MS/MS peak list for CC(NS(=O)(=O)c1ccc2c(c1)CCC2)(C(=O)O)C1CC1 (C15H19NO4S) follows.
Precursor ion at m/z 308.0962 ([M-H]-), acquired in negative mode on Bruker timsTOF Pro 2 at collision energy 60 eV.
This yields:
63.963 33
77.965 4
78.974 33
79.982 34
117.070 14
130.066 73
132.082 100
133.066 8
133.074 3
181.032 4
181.037 4
181.041 2
196.043 66
Ion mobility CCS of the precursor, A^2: 173.6
